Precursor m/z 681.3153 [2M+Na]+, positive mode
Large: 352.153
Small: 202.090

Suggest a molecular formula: C19H23NO4. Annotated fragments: 352.153 C19H23NNaO4+. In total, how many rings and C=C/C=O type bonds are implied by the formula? 9. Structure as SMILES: CCc1oc(C(=O)N2CC(O)CC2c2cccc(OC)c2)cc1C. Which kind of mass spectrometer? Bruker timsTOF Pro 2. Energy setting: 60 eV. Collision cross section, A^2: 261.1.
